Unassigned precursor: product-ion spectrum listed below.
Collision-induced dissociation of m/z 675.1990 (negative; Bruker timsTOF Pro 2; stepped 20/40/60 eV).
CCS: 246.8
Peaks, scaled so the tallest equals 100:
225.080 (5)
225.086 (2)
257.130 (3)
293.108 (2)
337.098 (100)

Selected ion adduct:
[2M-H]-
MolecularFormula:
C16H19ClN2O4
Proposed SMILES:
C1(C(=O)Nc2cc(C(=O)N(C)C(C)C)ccc2Cl)CC1C(=O)O
